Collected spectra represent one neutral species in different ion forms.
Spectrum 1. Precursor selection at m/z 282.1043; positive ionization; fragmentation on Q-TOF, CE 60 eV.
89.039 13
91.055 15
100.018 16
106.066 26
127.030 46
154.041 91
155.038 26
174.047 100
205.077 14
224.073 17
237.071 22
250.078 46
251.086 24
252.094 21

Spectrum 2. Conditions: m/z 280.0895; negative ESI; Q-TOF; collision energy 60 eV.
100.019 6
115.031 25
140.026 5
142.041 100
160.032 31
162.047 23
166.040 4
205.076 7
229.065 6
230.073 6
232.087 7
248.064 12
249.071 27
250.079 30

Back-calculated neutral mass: 281.0970 from 282.1043 as [M+H]+; 281.0968 from 280.0895 as [M-H]-.
1. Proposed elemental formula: C16H12FN3O
2. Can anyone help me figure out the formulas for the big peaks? from the [M+H]+ precursor, 252.094 C15H11FN3+; 251.086 C15H10FN3+; 250.078 C15H9FN3+; 127.030 C8H3N2+; 106.066 C7H8N+
3. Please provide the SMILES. Fc1cccc2c(Nc3ccc4c(c3)COC4)ncnc12
4. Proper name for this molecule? N-(1,3-dihydro-2-benzofuran-5-yl)-8-fluoroquinazolin-4-amine
